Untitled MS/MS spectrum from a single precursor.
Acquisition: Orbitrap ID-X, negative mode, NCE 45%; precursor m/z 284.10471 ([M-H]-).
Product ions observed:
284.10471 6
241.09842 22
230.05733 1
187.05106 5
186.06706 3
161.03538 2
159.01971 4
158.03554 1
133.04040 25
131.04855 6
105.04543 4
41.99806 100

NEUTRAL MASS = 285.1113
DIAGNOSTIC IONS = 41.99806 = cyanate
FORMULA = C15H15N3O3
GROUPS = amide; benzene ring
SMILES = O=C(Nc1ccc(-c2noc(=O)[nH]2)cc1)C1CC=CCC1
